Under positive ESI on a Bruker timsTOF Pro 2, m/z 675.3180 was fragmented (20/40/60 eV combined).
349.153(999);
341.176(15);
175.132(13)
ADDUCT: [2M+Na]+
NEUTRAL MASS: 326.1630
FORMULA: C19H22N2O3
FRAGMENTS: 349.153 C19H22N2NaO3+
GROUPS: amide; alcohol; benzene ring; pyridine
SMILES: O=C(NCc1ccccc1OCCO)C1CCCc2cccnc21
